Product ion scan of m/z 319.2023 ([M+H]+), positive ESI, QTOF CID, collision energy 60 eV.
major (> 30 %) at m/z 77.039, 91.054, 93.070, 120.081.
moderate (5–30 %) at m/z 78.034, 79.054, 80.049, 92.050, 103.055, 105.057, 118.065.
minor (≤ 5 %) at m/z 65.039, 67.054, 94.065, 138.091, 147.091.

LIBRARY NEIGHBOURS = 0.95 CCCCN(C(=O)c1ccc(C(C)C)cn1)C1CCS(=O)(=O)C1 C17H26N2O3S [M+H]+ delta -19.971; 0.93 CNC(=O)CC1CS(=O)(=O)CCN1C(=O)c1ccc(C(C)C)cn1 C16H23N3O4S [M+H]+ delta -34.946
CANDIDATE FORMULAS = C11H26N8OS (0.0 ppm), C18H26N2O3 (+2.1 ppm), C17H31ClO3 (-3.6 ppm), C12H27N6O2P (+5.4 ppm), C16H23FN6 (-5.7 ppm); 17 CHNOPSFCl formulas within 10 ppm
FORMULA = C18H26N2O3
PRECURSOR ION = C18H27N2O3+
FRAGMENTS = 120.081 C8H10N+; 93.070 C7H9+; 91.054 C7H7+
GROUPS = carboxylic acid; amide; pyridine; piperidine
SMILES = CC(C)c1ccc(C(=O)N2CCCC(C(C)(C)C(=O)O)C2)nc1
